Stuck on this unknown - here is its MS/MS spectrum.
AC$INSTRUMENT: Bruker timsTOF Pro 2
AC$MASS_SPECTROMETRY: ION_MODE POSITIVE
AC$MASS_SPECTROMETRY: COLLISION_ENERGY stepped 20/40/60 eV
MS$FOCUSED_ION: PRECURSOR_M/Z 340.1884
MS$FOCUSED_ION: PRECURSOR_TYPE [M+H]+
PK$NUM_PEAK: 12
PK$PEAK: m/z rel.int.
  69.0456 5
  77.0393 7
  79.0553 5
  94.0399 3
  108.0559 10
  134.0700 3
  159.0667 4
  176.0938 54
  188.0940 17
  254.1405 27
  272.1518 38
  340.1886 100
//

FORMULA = C17H21N7O
SMILES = Cc1cc(-n2cccn2)nc(NC2CC(Cn3ccnc3)CC2O)n1
NAME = rac-(1R,2R)-4-[(1H-imidazol-1-yl)methyl]-2-{[4-methyl-6-(1H-pyrazol-1-yl)pyrimidin-2-yl]amino}cyclopentan-1-ol
